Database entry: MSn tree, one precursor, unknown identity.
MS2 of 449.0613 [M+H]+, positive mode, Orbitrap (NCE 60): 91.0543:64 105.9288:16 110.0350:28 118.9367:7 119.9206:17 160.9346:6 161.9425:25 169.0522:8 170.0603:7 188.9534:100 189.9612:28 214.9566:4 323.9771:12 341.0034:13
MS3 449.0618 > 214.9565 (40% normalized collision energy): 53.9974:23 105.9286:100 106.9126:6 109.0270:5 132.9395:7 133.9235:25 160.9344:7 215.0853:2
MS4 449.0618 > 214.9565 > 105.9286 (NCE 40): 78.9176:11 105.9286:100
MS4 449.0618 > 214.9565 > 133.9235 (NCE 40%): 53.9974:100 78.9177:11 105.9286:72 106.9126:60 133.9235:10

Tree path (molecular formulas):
C22H18BrN4O2+ -(C17H14O)-> C5H4BrN4O+
- Formula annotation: C22H17BrN4O2
- Output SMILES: O=c1[nH]ncc(NN=Cc2c(OCc3ccccc3)ccc3ccccc23)c1Br
